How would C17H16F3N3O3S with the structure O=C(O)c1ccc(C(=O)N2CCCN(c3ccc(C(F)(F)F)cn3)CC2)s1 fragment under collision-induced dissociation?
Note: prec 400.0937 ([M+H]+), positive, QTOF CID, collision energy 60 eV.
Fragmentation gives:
[peak_mz: 154.980 | height: 1000 | id: C6H3O3S+; peak_mz: 110.990 | height: 507 | id: C5H3OS+; peak_mz: 82.995 | height: 122 | id: C4H3S+; peak_mz: 175.047 | height: 41 | id: C7H6F3N2+; peak_mz: 203.081 | height: 40; peak_mz: 189.064 | height: 26 | id: C8H8F3N2+]
Collision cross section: 181.9
